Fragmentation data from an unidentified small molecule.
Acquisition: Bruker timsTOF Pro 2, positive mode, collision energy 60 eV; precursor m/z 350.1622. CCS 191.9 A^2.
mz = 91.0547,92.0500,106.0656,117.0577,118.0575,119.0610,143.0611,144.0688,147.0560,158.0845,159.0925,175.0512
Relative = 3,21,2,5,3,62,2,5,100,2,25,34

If [M+H]+ is correct, the neutral compound is 350.1622 - 1.0073 = 349.1549 Da.
For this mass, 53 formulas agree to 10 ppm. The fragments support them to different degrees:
C16H20FN5O3 -0.3 ppm, 99%
C17H24N3O3P -1.7 ppm, 99%
C18H24ClN3O2 -2.2 ppm, 99%
C19H19N5O2 +3.0 ppm, 99%
Tie-break: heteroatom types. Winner C19H19N5O2 (+3.0 ppm, RDBE 13); runner-up C16H20FN5O3 needs more element kinds.
Proposed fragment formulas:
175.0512 C9H7N2O2+, loss of C10H13N3
159.0925 C10H11N2+, loss of C9H9N3O2
147.0560 C8H7N2O+, loss of C11H13N3O
144.0688 C9H8N2+, loss of C10H12N3O2
119.0610 C7H7N2+, loss of C12H13N3O2
Each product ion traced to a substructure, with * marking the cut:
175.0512 *C(=O)c1ccc2c(c1)[nH]c(=O)n2C
159.0925 *Cc1nc2cccc(C)c2n1C
147.0560 *c1ccc2c(c1)[nH]c(=O)n2C
144.0688 *c1nc2cccc(C)c2n1C
Best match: Cc1cccc2nc(CNC(=O)c3ccc4c(c3)[nH]c(=O)n4C)n(C)c12 [C19H19N5O2]
